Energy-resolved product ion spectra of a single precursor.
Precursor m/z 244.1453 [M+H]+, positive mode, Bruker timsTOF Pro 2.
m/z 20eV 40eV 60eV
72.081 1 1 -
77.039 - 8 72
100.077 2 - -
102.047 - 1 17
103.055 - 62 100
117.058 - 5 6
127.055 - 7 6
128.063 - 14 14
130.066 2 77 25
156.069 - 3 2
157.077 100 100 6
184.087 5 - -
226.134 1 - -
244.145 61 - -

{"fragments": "157.077 C10H9N2+; 77.039 C6H5+", "formula": "C14H17N3O", "smiles": "CCCNC(=O)Cn1cc(-c2ccccc2)cn1", "name": "2-(4-phenyl-1H-pyrazol-1-yl)-N-propylacetamide"}
